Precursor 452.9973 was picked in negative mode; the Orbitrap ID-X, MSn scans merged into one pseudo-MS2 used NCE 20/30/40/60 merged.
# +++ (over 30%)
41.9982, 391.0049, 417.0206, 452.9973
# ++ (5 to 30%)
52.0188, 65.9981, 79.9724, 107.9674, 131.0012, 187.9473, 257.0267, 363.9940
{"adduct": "[M-H]-", "formula": "C18H15ClN2O6S2", "fragments": "417.0206 C18H13N2O6S2-; 187.9473 C5H2NO3S2-; 131.0012 C4H4ClN2O-; 79.9724 C4S-; 65.9981 C3NO-; 52.0188 C3H2N-", "neutral_losses": "ClH (hydrogen chloride) to 417.0206", "class": "Benzodioxoles", "smiles": "Cc1cc2c(cc1CC(=O)c1sccc1S(=O)(=O)Nc1onc(C)c1Cl)OCO2", "name": "Sitaxsentan"}
